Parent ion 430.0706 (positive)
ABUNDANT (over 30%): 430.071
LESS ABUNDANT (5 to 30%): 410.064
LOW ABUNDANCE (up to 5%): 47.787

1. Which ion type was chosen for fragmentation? [M+H]+
2. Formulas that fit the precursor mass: C17H15ClF3N5OS (-1.1 ppm), C20H17ClN3O4P (-2.8 ppm), C10H20ClF3N5O4PS (+4.4 ppm); 137 CHNOPSFCl formulas within 5 ppm
3. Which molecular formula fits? C17H15ClF3N5OS
4. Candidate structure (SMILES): C1CCN(c2nnc3ccc(Cl)cn23)CCN1C(=O)c1ccc(C(F)(F)F)s1
5. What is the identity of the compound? 1-{6-CHLORO-[1,2,4]TRIAZOLO[4,3-A]PYRIDIN-3-YL}-4-[5-(TRIFLUOROMETHYL)THIOPHENE-2-CARBONYL]-1,4-DIAZEPANE
6. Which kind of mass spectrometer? Orbitrap ID-X
7. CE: NCE 20
